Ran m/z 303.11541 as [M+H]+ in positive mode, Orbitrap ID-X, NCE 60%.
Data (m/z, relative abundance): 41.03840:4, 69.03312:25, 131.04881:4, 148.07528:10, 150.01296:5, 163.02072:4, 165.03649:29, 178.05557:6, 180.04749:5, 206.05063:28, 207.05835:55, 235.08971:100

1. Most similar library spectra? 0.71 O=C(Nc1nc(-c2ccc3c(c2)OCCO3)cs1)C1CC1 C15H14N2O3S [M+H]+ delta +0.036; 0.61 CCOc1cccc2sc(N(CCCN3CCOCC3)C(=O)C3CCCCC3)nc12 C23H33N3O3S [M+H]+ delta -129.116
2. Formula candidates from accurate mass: C8H22N4O4S2 (-0.4 ppm), C10H21Cl2FN4O (+1.6 ppm), C16H18N2O2S (-2.5 ppm), C8H17ClF2N6O2 (+3.9 ppm); 26 CHNOPSFCl formulas within 5 ppm
3. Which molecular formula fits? C16H18N2O2S
4. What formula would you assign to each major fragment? 235.08971 C12H15N2OS+; 207.05835 C10H11N2OS+; 206.05063 C10H10N2OS+
5. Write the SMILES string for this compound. c1(NC(=O)C2CC2)nc(-c2ccc(OCC)cc2)c(C)s1
6. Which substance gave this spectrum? N-[4-(4-ethoxyphenyl)-5-methyl-1,3-thiazol-2-yl]cyclopropanecarboxamide
